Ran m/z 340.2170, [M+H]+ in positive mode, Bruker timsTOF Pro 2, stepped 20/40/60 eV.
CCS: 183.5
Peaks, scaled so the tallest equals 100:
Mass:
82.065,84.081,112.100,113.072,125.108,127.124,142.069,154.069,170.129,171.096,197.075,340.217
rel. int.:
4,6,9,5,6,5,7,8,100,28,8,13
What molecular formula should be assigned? C16H29N5OS
Which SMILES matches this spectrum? CCc1nc(CCNC(=O)NCC2CN(C)CCN2C)sc1C
